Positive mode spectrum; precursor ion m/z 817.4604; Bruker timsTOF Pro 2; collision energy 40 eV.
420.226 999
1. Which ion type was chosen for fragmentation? [2M+Na]+
2. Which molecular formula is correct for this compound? C23H31N3O3
3. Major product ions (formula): 420.226 C23H31N3NaO3+
